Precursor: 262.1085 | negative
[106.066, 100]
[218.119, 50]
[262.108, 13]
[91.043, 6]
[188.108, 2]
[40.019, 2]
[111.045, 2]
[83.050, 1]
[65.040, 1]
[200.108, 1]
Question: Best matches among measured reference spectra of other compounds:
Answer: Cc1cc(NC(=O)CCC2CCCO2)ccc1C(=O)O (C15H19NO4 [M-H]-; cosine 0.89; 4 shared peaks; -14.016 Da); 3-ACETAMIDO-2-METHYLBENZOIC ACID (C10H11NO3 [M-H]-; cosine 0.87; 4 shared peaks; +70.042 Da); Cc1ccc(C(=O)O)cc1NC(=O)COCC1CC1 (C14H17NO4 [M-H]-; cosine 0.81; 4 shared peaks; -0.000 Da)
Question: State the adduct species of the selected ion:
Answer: [M-H]-
Question: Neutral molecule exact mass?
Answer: 263.1158
Question: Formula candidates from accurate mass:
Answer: C14H17NO4 (+0.1 ppm), C7H17N7O2S (-2.5 ppm), C9H18ClN5O2 (+3.3 ppm), C7H14F5N5 (-4.4 ppm); 7 CHNOPSFCl formulas within 5 ppm
Question: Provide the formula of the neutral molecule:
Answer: C14H17NO4
Question: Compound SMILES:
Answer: Cc1cc(NC(=O)C2CCOCC2)ccc1C(=O)O
Question: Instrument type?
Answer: Orbitrap ID-X, MSn scans merged into one pseudo-MS2
Question: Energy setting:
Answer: stepped or merged NCE 20/30/40/60
